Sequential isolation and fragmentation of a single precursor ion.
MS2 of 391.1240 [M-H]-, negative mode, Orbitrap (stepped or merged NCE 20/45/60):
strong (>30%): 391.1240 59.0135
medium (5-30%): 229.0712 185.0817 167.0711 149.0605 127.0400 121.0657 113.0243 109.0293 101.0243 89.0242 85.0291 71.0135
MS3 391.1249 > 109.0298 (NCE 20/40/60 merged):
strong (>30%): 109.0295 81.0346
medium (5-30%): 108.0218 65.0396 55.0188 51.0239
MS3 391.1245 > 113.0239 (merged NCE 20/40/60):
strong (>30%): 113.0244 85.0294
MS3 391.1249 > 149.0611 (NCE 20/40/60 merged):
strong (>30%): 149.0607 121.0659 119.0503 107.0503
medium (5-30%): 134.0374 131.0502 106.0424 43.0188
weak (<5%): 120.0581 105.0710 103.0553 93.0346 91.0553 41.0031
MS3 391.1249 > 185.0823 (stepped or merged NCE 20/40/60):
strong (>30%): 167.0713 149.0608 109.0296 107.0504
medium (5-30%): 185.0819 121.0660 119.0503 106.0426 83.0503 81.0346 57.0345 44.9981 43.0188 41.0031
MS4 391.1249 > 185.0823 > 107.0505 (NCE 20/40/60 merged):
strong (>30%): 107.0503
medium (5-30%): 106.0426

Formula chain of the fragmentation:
C16H23O11- -(C10H18O9)-> C6H5O2-
C16H23O11- -(C11H18O8)-> C5H5O3-
C16H23O11- -(C7H14O9)-> C9H9O2-
C16H23O11- -(C7H10O7)-> C9H13O4- -(C2H6O3)-> C7H7O-
Assigned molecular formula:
C16H24O11
Canonical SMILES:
OC(=O)C1=COC(OC2OC(CO)C(O)C(O)C2O)C2C1C(O)CC2(C)O
Record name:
Shanzhiside
What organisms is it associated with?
Gardenia jasminoides, Barleria lupulina, Phlomoides hamosa, Castilleja integra and 3 more
